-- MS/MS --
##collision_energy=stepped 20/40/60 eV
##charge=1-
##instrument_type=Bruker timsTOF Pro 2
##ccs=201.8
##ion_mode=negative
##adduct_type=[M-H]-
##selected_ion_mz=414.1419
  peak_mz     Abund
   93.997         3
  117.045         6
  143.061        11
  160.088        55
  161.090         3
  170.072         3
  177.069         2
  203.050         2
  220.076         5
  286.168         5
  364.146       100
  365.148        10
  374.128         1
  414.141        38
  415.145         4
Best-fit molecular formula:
C17H23F2N5O3S
Annotated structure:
CC(NC(=O)CN1CCN(S(C)(=O)=O)CC1)c1nc2ccccc2n1C(F)F
Name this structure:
N-{1-[1-(difluoromethyl)-1H-1,3-benzodiazol-2-yl]ethyl}-2-(4-methanesulfonylpiperazin-1-yl)acetamide
